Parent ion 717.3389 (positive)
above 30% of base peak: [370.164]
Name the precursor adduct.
[2M+Na]+
Give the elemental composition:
C20H21N5O
Give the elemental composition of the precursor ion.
C40H42N10NaO2+
Key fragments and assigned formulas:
370.164 C20H21N5NaO+
Instrument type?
Bruker timsTOF Pro 2
CE:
20 eV
CCS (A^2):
258.3
